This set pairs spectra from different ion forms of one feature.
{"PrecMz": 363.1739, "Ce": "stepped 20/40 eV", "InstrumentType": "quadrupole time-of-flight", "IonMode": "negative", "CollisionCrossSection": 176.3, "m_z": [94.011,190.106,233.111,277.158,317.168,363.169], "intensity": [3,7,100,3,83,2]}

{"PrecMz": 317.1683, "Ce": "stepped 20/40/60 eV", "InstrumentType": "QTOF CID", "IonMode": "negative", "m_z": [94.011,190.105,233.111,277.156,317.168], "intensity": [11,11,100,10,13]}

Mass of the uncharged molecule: 318.1757 from 363.1739 as [M+HCOO]-, 318.1756 from 317.1683 as [M-H]-.
What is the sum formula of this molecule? C15H24F2N2O3. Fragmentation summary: from the [M+HCOO]- precursor, 317.168 C15H23F2N2O3-, 233.111 C10H15F2N2O2-, 190.106 C9H14F2NO-, 94.011 C2H2F2NO-. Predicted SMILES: NC(=O)CC1CCCN(C(=O)C(F)(F)C2(O)CCCC2)CC1. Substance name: 2-{1-[2,2-difluoro-2-(1-hydroxycyclopentyl)acetyl]azepan-4-yl}acetamide.
